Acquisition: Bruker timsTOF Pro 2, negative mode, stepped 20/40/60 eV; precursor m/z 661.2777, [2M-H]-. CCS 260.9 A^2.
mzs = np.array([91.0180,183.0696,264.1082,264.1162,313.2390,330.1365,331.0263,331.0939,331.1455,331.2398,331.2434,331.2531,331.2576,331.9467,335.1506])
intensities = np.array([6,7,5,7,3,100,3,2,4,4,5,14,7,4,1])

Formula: C19H17N5O
Smiles: Cc1cc(C)cc(NC(=O)c2ccc(-n3ncc(C#N)c3N)cc2)c1
